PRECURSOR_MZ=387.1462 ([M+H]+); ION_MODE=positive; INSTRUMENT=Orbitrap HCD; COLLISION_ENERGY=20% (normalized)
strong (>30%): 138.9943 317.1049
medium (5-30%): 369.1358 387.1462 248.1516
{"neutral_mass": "386.1397", "formula": "C21H23ClN2O3", "rdbe": "11", "smiles": "CCCN1C(=O)C(C)(C)COc2ccc(NC(=O)c3ccc(Cl)cc3)cc21"}
